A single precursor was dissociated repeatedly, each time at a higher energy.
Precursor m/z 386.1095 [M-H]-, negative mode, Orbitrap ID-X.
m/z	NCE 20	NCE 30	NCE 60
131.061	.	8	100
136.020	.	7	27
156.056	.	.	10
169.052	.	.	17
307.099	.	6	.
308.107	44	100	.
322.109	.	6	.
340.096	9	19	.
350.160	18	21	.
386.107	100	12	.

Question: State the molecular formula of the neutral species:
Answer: C18H18FN5O2S
Question: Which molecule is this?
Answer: Atuveciclib
Question: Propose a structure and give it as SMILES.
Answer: COc1cc(F)ccc1-c1ncnc(Nc2cccc(CS(C)(=N)=O)c2)n1
